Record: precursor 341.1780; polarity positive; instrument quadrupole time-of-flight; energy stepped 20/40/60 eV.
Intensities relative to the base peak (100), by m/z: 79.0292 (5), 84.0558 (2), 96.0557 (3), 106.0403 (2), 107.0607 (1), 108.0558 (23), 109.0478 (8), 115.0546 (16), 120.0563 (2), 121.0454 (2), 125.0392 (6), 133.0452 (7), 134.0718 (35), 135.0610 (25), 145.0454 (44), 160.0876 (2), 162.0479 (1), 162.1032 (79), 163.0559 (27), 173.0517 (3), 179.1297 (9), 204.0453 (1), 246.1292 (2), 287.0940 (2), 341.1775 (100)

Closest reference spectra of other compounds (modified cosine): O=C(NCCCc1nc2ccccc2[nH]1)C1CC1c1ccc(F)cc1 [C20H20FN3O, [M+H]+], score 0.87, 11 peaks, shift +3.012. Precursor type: [M+H]+. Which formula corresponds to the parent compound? C19H21FN4O. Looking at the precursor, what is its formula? C19H22FN4O+. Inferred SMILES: O=C(NC1CCCN(c2ncccn2)C1)C1CC1c1ccc(F)cc1.
